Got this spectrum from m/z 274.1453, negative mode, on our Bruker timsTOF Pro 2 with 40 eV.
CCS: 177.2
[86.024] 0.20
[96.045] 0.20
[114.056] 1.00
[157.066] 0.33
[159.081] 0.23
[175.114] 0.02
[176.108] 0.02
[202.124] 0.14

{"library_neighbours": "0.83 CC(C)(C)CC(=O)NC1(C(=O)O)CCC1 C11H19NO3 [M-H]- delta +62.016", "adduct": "[M-H]-", "candidate_formulas": "C9H21N7OS (-0.9 ppm), C16H21NO3 (+1.6 ppm), C11H21F4NO2 (+6.3 ppm), C9H18FN7O2 (+7.2 ppm); 9 CHNOPSFCl formulas within 10 ppm", "formula": "C16H21NO3", "fragments": "202.124 C13H16NO-; 159.081 C11H11O-; 157.066 C11H9O-; 114.056 C5H8NO2-; 96.045 C5H6NO-; 86.024 C3H4NO2-", "rdbe": "7", "smiles": "Cc1ccc(CCC(=O)NC2(C(=O)O)CCC2)c(C)c1"}
